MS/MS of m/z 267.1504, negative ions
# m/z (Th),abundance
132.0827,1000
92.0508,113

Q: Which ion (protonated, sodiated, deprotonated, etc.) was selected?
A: [M-H]-
Q: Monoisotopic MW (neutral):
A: 268.1576
Q: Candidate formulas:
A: C17H20N2O (+0.4 ppm), C14H21FN2O2 (-3.8 ppm), C15H25O2P (-5.7 ppm), C7H21FN8S (-6.4 ppm); 13 CHNOPSFCl formulas within 10 ppm
Q: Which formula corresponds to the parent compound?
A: C17H20N2O
Q: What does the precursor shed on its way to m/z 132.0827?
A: C8H9NO
Q: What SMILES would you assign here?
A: c1(NC(=O)C2CC=CCC2)ccc(C(C)(C)C#N)cc1
Q: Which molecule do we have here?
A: N-[4-(1-cyano-1-methylethyl)phenyl]cyclohex-3-ene-1-carboxamide
Q: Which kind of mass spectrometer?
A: Bruker timsTOF Pro 2
Q: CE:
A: 60 eV
Q: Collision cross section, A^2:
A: 175.1
